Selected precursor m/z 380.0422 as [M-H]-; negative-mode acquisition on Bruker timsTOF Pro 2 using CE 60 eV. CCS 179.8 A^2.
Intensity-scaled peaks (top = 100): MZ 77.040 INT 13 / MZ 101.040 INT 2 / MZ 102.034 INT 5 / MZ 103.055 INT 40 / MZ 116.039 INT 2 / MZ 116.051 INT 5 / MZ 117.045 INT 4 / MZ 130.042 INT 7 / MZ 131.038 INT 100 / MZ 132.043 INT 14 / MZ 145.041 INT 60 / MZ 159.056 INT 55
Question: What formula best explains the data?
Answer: C17H11ClF3N3O2
Question: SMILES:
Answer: O=C(Cn1ncc(=O)c2ccccc21)Nc1c(Cl)cccc1C(F)(F)F
Question: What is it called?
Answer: N-[2-chloro-6-(trifluoromethyl)phenyl]-2-(4-oxo-1,4-dihydrocinnolin-1-yl)acetamide
